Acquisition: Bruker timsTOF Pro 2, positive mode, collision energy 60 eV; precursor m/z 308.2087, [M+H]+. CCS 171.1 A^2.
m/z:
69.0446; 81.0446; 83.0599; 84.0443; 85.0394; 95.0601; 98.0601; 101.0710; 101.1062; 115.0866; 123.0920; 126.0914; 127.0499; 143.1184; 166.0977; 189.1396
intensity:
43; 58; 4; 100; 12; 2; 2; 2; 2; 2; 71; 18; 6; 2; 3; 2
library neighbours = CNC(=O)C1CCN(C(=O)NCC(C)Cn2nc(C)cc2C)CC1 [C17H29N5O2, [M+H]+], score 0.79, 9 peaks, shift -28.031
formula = C15H25N5O2
smiles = c1ccnn1CC(C)CNC(=O)NC1CC(=O)N(C(C)C)C1
